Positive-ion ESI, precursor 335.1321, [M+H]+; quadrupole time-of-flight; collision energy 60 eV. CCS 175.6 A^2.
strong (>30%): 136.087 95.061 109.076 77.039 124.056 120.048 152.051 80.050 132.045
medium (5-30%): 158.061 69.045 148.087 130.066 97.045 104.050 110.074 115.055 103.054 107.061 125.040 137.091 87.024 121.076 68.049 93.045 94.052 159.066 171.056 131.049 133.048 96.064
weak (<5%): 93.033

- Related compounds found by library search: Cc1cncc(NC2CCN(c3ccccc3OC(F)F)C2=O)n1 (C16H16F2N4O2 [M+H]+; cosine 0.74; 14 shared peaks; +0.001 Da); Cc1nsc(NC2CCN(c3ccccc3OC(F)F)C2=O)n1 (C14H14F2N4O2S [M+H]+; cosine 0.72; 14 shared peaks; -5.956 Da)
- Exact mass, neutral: 334.1241
- Based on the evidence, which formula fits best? C16H16F2N4O2
- Ion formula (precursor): C16H17F2N4O2+
- Assign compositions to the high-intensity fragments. 136.087 C7H10N3+; 95.061 C5H7N2+; 77.039 C6H5+
- Loss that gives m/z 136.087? C9H7F2NO2
- Are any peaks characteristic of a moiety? 77.039 = phenyl
- Can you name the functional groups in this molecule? lactam; benzene ring; pyrimidine
- Annotation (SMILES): Cc1nccc(NC2CCN(c3ccccc3OC(F)F)C2=O)n1
